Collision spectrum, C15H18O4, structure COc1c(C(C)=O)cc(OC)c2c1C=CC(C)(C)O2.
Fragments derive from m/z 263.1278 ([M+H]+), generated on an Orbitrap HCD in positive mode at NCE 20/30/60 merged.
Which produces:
strong (>30%): 43.0179 206.0944 221.1179 263.1283
medium (5-30%): 145.0649 173.0601 174.0679 189.0914 190.0628 191.0707 231.1386 245.1179
